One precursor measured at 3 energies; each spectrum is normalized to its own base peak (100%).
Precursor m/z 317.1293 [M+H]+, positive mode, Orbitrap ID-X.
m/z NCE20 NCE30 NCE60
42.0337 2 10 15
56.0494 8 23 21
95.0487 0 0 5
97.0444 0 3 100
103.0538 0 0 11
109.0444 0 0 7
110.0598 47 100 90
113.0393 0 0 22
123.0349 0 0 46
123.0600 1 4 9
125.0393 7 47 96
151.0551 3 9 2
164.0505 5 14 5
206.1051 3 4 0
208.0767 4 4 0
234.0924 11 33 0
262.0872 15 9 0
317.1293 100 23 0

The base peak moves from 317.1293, C17H18FN2O3+, at the lowest energy to 97.0444, C6H6F+, at the highest.
What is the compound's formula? C17H17FN2O3. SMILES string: O(CC(=O)N1CC(Oc2ccnc(C)c2)C1)c1ccc(F)cc1. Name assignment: 2-(4-fluorophenoxy)-1-{3-[(2-methylpyridin-4-yl)oxy]azetidin-1-yl}ethan-1-one.
